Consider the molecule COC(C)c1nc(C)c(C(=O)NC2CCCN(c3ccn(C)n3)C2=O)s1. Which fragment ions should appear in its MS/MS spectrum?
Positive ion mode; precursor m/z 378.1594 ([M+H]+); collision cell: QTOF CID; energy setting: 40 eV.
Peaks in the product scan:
mz,intensity,formula
110.071,12,C5H8N3+
112.076,82,
124.022,19,C6H6NS+
126.038,9,C6H8NS+
150.103,79,C8H12N3+
152.017,79,C7H6NOS+
156.048,46,C7H10NOS+
178.097,6,C9H12N3O+
184.043,100,C8H10NO2S+
186.041,7,
221.104,13,C10H13N4O2+
328.123,7,C16H18N5OS+
